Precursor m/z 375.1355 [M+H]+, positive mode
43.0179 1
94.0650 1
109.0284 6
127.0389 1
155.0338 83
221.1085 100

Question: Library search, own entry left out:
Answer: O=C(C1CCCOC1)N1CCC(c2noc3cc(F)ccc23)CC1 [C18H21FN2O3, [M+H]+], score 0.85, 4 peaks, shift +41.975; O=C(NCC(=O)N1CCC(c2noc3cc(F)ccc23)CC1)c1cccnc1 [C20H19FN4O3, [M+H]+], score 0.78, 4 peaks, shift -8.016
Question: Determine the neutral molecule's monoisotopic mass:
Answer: 374.1278
Question: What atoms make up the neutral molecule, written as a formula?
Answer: C19H19FN2O5
Question: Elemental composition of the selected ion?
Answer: C19H20FN2O5+
Question: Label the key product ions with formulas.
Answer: 221.1085 C12H14FN2O+, 155.0338 C7H7O4+, 109.0284 C6H5O2+
Question: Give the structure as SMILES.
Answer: c1(F)ccc2c(C3CCN(Cc4oc(CO)cc(=O)c4O)CC3)noc2c1
Question: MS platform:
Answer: Orbitrap ID-X
Question: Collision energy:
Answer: NCE 30
